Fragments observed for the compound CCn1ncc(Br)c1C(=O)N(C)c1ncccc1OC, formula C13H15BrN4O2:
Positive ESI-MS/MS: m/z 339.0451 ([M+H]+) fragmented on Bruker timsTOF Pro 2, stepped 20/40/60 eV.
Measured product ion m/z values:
#mass/charge,relative abundance
78.0346,41
150.0426,13
165.0663,91
172.9349,100
185.9664,33
200.9662,67
213.9979,47
339.0456,36
